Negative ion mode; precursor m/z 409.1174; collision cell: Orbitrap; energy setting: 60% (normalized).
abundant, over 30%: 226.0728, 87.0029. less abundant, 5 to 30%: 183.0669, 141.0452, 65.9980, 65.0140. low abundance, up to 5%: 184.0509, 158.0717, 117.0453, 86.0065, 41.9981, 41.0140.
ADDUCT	[M+Cl]-
PRECURSOR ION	C20H18ClN6O2-
DIAGNOSTIC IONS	41.9981 = cyanate
FORMULA	C20H18N6O2
SMILES	NC(=O)CC(Nc1nc2c(cnn2-c2ccccc2)c(=O)[nH]1)c1ccccc1
